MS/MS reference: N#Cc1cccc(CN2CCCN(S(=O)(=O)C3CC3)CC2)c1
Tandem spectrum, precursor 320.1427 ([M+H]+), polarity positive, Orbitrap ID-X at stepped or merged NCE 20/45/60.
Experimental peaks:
44.0493 37 C2H6N+
70.0648 42 C4H8N+
71.0727 42 C4H9N+
98.0836 166 C5H10N2+
116.0492 564 C8H6N+
173.1073 68 C11H13N2+
203.0846 31 C8H15N2O2S+
320.1426 999 C16H22N3O2S+
